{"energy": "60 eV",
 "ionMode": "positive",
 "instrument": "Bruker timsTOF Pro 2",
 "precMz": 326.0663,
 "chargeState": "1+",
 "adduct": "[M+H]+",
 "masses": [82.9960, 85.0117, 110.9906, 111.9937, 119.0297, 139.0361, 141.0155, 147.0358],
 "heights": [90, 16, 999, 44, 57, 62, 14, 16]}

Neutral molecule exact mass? 325.0584
Determine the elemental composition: C15H13F2NO3S
From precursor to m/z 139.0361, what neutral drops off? C7H9NO3S
2D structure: COC(=O)C(C)(NC(=O)c1cccs1)c1cc(F)ccc1F
Compound: methyl 2-(2,5-difluorophenyl)-2-[(thiophen-2-yl)formamido]propanoate
